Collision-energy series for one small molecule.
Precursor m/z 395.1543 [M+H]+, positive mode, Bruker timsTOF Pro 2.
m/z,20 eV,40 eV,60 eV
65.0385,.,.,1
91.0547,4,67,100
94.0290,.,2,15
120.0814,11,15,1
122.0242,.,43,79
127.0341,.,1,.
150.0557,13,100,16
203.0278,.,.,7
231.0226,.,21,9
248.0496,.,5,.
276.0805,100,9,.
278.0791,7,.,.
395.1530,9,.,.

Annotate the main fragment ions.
231.0226 C11H7N2O2S+, 150.0557 C8H8NO2+, 122.0242 C6H4NO2+, 120.0814 C8H10N+, 94.0290 C5H4NO+, 91.0547 C7H7+
Which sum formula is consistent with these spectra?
C21H22N4O2S
Which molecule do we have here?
N-{5-benzyl-4H,5H,6H,7H-[1,3]thiazolo[5,4-c]pyridin-2-yl}-6-ethoxypyridine-3-carboxamide
Elucidated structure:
C1Cc2nc(NC(=O)c3ccc(OCC)nc3)sc2CN1Cc1ccccc1
